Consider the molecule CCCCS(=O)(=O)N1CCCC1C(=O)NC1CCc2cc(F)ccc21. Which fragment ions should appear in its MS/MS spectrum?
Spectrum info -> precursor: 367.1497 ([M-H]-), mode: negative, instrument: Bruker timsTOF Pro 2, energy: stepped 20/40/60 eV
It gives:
strong [over 30%]:
133.0485,247.1255 [C14H16FN2O-]
medium [5 to 30%]:
108.0171
weak [up to 5%]:
181.0209,248.0754
